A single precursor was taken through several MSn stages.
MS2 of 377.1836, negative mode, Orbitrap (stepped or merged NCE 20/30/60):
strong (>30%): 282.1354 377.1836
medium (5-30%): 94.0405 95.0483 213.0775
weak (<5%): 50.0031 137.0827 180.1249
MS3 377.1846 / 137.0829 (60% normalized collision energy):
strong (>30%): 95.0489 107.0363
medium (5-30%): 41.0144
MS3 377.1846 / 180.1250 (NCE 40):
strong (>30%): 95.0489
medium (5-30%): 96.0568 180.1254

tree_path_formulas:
C19H21N8O-, minus C13H12N4O gives C6H9N4-
C19H21N8O-, minus C11H7N3O gives C8H14N5-
ADDUCT	[M-H]-
FORMULA	C19H22N8O
SMILES	c1(CN2CCN(c3ccc(C(=O)Nc4ccccc4)nn3)CC2)n[nH]c(C)n1
